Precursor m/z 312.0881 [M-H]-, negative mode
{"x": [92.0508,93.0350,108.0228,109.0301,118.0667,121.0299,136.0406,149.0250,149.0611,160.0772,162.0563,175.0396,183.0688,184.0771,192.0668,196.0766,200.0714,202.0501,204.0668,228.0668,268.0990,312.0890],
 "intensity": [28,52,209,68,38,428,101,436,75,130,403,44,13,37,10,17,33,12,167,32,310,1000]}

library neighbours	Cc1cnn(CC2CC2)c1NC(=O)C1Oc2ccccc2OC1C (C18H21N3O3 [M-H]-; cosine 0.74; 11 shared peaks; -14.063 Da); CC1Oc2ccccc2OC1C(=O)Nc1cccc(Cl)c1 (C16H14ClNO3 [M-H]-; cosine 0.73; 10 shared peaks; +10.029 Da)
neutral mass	313.0950
candidate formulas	C17H15NO5 (+1.1 ppm), C10H12F5N5O (-2.6 ppm), C9H17ClF5N3O (-8.5 ppm), C21H15NS (+9.1 ppm), C10H15F4N5S (-9.8 ppm); 53 CHNOPSFCl formulas within 10 ppm
formula	C17H15NO5
precursor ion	C17H14NO5-
fragments	268.0990 C16H14NO3-; 204.0668 C11H10NO3-; 162.0563 C9H8NO2-; 160.0772 C10H10NO-; 149.0250 C8H5O3-; 136.0406 C7H6NO2-; 121.0299 C7H5O2-; 108.0228 C6H4O2-
smiles	CC1Oc2ccccc2OC1C(=O)Nc1cccc(C(=O)O)c1
name	3-(3-methyl-2,3-dihydro-1,4-benzodioxine-2-amido)benzoic acid
instrument	Bruker timsTOF Pro 2
collision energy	20 eV
ccs	175.8
